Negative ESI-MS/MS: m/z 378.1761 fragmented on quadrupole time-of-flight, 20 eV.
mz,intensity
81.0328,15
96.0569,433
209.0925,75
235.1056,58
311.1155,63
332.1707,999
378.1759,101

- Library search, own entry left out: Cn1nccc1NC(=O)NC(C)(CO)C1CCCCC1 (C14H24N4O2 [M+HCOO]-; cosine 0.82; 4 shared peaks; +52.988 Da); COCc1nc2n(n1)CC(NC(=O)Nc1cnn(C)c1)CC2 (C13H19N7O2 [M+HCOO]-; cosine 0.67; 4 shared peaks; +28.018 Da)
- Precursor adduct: [M+HCOO]-
- Formulas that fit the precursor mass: C14H22F3N5O (+0.8 ppm), C10H24N9O2P (-3.5 ppm), C13H26F3NO5 (+4.8 ppm), C9H25F2N7O2S (+6.1 ppm), C12H24FN7OS (+9.6 ppm); 24 CHNOPSFCl formulas within 10 ppm
- Which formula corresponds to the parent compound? C14H22F3N5O
- What's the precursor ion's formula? C15H23F3N5O3-
- Peak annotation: 332.1707 C14H21F3N5O-; 96.0569 C4H6N3-
- Count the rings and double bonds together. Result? 5
- Can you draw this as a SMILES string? CCc1nncn1CCNC(=O)NC1CCCC(C(F)(F)F)C1
